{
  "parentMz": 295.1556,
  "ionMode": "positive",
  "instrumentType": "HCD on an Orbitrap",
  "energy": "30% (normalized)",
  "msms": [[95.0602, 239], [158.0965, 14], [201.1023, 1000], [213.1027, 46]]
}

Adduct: [M+H]+
Neutral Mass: 294.1481
Candidate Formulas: C17H18N4O (+0.9 ppm), C14H27FOS2 (-1.4 ppm), C9H19F5N4O (+1.4 ppm), C9H22N6O3S (+3.1 ppm); 9 CHNOPSFCl formulas within 5 ppm
Formula: C17H18N4O
Fragments: 213.1027 C13H13N2O+, 201.1023 C12H13N2O+, 95.0602 C5H7N2+
Class: Indoles and derivatives / N-alkylindoles
Smiles: Cc1[nH]cnc1CN1CCc2c(c3ccccc3n2C)C1=O
Name: alosetron
